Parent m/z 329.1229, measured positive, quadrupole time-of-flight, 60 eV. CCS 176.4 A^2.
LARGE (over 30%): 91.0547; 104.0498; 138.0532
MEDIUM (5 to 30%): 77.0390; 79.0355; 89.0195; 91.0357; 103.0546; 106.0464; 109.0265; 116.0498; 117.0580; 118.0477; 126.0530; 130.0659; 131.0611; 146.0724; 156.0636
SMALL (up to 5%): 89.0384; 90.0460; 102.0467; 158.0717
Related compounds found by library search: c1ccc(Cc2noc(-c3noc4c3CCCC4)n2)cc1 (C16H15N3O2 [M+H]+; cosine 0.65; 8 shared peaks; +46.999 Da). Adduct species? [M+H]+. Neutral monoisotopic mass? 328.1147. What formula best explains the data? C14H15F3N4O2. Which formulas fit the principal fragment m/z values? 138.0532 C5H7F3N+, 126.0530 C4H7F3N+, 79.0355 C3H5F2+. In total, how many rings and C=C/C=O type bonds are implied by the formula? 8. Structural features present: amide, alcohol, benzene ring, trifluoromethyl. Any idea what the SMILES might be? CC(O)(CNC(=O)Cn1cc(-c2ccccc2)nn1)C(F)(F)F.
